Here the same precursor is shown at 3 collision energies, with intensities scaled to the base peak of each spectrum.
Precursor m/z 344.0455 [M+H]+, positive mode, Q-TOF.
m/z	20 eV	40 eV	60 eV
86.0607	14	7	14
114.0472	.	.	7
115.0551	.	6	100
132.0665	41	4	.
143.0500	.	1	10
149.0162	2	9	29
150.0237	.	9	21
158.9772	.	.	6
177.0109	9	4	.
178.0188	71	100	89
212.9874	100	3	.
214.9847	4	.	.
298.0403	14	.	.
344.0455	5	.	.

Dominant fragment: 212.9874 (C10H7Cl2O+) at low energy, 115.0551 (C9H7+) at high energy.
1. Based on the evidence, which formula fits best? C15H15Cl2NO4
2. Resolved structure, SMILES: O=C(O)C1COCCN1C(=O)C1CC1c1ccc(Cl)c(Cl)c1
